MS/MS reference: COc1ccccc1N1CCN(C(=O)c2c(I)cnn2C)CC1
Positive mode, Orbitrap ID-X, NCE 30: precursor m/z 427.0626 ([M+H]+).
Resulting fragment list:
149.083: 3 C9H11NO+
150.091: 11 C9H12NO+
162.091: 3 C10H12NO+
191.118: 9 C11H15N2O+
234.936: 74 C5H4IN2O+
252.947: 15
277.979: 70 C7H9IN3O+
303.994: 80 C9H11IN3O+
384.020: 100 C14H15IN3O2+
427.062: 42 C16H20IN4O2+
